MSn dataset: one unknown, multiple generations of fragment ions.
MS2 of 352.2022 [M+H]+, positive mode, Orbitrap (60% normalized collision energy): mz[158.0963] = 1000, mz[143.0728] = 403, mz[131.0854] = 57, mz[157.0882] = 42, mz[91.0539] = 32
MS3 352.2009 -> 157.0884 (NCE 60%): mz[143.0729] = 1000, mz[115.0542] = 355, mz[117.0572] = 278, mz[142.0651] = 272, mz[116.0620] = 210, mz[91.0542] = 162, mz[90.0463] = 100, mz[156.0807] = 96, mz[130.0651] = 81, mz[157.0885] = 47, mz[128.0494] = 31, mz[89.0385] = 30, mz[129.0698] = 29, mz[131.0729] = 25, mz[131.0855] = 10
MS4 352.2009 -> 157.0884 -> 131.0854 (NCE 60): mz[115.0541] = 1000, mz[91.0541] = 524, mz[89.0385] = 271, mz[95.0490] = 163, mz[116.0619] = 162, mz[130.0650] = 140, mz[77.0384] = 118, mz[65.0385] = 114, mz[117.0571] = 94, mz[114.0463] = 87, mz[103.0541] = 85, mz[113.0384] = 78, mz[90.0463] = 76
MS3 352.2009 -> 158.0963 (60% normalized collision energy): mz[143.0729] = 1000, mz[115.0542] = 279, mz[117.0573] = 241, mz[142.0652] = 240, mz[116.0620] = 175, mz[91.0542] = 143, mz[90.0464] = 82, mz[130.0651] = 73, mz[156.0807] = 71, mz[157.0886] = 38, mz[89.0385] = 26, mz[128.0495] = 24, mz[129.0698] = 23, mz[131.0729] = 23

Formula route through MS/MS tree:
C21H26N3O2+ -(C10H15N2O2)-> C11H11N+ -(CN)-> C10H11+
C21H26N3O2+ -(C10H14N2O2)-> C11H12N+
Q: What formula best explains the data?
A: C21H25N3O2
Q: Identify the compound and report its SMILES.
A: Cc1cccc2c(CCN3C(=O)C4CC5CCCCC5N4C3=O)c[nH]c12
